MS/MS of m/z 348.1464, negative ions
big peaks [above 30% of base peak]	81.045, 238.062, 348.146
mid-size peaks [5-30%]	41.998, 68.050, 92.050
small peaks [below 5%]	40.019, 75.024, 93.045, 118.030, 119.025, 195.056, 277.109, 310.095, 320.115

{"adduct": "[M-H]-", "formula": "C19H19N5O2", "fragments": "238.062 C13H8N3O2-, 81.045 C4H5N2-, 41.998 CNO-", "diagnostic_ions": "41.998 = cyanate", "smiles": "CCn1nc(C)cc1C(=O)Nc1cccc(C(=O)Nc2ccccn2)c1", "instrument": "Orbitrap ID-X", "collision_energy": "merged NCE 20/45/60"}
